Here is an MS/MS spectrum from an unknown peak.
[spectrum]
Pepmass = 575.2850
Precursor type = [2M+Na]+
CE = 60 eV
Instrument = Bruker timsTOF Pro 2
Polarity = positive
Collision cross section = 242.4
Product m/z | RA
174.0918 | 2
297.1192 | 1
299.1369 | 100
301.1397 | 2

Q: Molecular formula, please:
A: C15H20N2O3
Q: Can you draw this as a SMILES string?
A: c1cccc2c1CCN(CCNC(=O)COCC)C2=O
Q: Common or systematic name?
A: 2-ethoxy-N-[2-(1-oxo-1,2,3,4-tetrahydroisoquinolin-2-yl)ethyl]acetamide
